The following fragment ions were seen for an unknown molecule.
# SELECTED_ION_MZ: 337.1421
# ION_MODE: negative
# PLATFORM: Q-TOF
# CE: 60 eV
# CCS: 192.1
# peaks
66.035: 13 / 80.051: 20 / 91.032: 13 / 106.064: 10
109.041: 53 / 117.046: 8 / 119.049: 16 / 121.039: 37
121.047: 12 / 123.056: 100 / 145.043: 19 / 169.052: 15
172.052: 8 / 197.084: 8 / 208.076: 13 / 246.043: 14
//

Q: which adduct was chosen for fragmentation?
[M-H]-
What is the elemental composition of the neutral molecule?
C17H18N6O2
Resolved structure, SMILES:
Cc1cc(C)n(-c2ccc(NC(=O)c3cc(C(N)=O)cn3C)cn2)n1
